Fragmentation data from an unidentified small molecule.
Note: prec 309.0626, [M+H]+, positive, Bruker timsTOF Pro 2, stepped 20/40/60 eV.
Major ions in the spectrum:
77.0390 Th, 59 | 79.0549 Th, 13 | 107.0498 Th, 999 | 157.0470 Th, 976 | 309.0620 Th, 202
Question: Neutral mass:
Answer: 308.0543
Question: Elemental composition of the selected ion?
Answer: C13H11F2N4OS+
Question: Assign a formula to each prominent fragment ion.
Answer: 157.0470 C8H7F2O+, 107.0498 C7H7O+, 77.0390 C6H5+
Question: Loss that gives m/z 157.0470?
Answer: C5H4N4S
Question: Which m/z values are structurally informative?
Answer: 107.0498 = hydroxybenzyl, 77.0390 = phenyl
Question: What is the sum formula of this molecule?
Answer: C13H10F2N4OS
Question: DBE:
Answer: 10
Question: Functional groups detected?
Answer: thioether, benzene ring, imidazole, pyrimidine
Question: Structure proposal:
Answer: c1cc(OC(F)F)ccc1CSc1ncnc2[nH]cnc12
Question: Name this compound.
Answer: 6-({[4-(difluoromethoxy)phenyl]methyl}sulfanyl)-9H-purine
